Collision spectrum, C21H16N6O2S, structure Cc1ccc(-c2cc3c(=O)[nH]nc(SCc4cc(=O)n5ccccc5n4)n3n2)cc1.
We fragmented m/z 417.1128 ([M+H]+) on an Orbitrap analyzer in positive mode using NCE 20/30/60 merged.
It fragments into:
119.0602 | 0.18; 132.0680 | 0.97; 160.0630 | 0.39; 163.0324 | 1.00; 191.0273 | 0.96; 227.0928 | 0.16; 234.0333 | 0.47; 417.1127 | 0.84
